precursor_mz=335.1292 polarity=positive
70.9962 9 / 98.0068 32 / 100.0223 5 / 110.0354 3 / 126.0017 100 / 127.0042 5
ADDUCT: [M+H]+
NEUTRAL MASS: 334.1212
FORMULA: C14H18N6O2S
PRECURSOR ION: C14H19N6O2S+
FRAGMENTS: 126.0017 C5H4NOS+, 100.0223 C4H6NS+, 98.0068 C4H4NS+
SMILES: Cc1ncsc1C(=O)NC1CCN(C(=O)Nc2cn[nH]c2)CC1
NAME: 4-(4-methyl-1,3-thiazole-5-amido)-N-(1H-pyrazol-4-yl)piperidine-1-carboxamide
INSTRUMENT: Bruker timsTOF Pro 2
COLLISION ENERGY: 60 eV
CCS: 171.1
